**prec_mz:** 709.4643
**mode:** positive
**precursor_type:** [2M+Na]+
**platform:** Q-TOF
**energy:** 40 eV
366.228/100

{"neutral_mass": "343.2372", "formula": "C19H29N5O"}
